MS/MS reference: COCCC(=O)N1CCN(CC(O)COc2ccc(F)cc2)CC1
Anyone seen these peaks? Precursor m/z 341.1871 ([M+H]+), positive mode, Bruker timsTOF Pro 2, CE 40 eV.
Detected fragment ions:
84.068  10% C4H8N2+
97.076  8% C5H9N2+
98.060  9% C5H8NO+
99.092  51% C5H11N2+
123.061  8% C8H8F+
124.076  25% C7H10NO+
125.040  8% C7H6FO+
125.108  30% C7H13N2+
143.118  15% C7H15N2O+
151.056  18% C9H8FO+
156.102  11% C8H14NO2+
212.109  21% C11H15FNO2+
237.140  12% C13H18FN2O+
255.151  100% C13H20FN2O2+
266.119  24% C14H17FNO3+
298.146  8% C15H21FNO4+
Collision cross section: 183.1
